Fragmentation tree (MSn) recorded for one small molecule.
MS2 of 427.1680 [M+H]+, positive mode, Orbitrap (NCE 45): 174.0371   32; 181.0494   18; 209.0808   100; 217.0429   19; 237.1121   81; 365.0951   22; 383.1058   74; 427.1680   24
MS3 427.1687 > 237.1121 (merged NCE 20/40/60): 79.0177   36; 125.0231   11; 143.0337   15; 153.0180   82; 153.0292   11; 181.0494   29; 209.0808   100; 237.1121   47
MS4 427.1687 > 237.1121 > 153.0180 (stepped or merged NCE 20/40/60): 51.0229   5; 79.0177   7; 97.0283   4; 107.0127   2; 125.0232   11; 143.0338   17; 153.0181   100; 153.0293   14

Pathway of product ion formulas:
C23H27N2O4S+ -(C10H10N2S)-> C13H17O4+
Question: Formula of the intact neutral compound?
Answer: C23H26N2O4S
Question: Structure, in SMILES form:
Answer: CCOc1cc(C(=O)NCc2cncc(-c3ccsc3)c2)cc(OCC)c1OCC
